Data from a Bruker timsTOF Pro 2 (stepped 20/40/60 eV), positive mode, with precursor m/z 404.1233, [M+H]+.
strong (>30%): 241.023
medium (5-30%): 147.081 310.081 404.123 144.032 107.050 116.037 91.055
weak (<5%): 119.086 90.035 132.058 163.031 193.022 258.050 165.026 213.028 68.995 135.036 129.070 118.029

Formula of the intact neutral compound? C20H16F3N3O3
Give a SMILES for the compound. O=C(c1cccc(-c2noc(C(F)(F)F)n2)c1)N1CCCC1c1ccc(O)cc1
Proper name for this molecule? 4-(1-{3-[5-(trifluoromethyl)-1,2,4-oxadiazol-3-yl]benzoyl}pyrrolidin-2-yl)phenol
